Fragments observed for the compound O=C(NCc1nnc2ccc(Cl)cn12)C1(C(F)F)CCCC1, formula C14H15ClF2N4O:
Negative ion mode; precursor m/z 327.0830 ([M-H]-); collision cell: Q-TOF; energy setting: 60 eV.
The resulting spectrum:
74.002 / 104; 89.014 / 999; 90.033 / 77; 116.025 / 644; 156.044 / 123; 167.061 / 49; 231.072 / 133
Collision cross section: 177.7
